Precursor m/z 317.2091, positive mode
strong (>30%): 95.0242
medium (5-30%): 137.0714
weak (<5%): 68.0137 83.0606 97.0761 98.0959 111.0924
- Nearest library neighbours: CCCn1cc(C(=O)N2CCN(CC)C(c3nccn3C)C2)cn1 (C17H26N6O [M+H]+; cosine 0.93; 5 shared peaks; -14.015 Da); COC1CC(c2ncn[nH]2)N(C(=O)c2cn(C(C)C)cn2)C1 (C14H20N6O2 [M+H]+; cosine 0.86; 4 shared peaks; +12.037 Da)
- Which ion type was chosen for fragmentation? [M+H]+
- Monoisotopic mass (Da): 316.2012
- Formulas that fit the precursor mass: C16H24N6O (+2.1 ppm), C15H28F4O2 (-2.3 ppm), C21H26F2 (+5.0 ppm), C13H28N6OS (-8.6 ppm); 16 CHNOPSFCl formulas within 10 ppm
- Elemental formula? C16H24N6O
- Major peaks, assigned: 137.0714 C7H9N2O+; 97.0761 C5H9N2+; 95.0242 C4H3N2O+
- What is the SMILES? CCCn1cc(C(=O)N2CCN(CC)C(c3ncc[nH]3)C2)cn1
- MS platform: Bruker timsTOF Pro 2
- Energy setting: 60 eV
- CCS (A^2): 178.4
